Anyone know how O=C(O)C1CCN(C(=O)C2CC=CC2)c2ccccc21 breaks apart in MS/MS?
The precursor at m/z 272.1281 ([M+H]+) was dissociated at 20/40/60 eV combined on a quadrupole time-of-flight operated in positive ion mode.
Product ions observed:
67.0550 (24%) "C5H7+"; 95.0493 (9%) "C6H7O+"; 115.0547 (5%) "C9H7+"; 117.0578 (13%) "C8H7N+"; 130.0658 (8%) "C9H8N+"; 132.0812 (100%) "C9H10N+"; 178.0867 (48%) "C10H12NO2+"; 272.1286 (14%) "C16H18NO3+"
Ion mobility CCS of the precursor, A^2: 156.6
